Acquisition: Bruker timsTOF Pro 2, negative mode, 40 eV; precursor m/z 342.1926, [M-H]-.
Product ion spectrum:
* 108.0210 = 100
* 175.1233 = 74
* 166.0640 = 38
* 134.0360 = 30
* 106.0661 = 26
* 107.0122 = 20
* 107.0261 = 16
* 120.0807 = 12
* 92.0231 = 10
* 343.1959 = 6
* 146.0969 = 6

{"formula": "C18H25N5O2", "smiles": "O(C)CCn1cc(NC(=O)N2CCN(c3cccc(C)c3)CC2)cn1"}
